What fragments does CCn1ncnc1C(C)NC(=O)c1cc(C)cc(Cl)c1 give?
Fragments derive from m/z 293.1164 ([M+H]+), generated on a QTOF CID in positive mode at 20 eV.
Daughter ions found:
# DOMINANT (>30%)
124.0877 153.0110 293.1170
# INTERMEDIATE (5-30%)
96.0567
# MINOR (<5%)
98.0724 125.0162
Ion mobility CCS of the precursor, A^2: 172.6
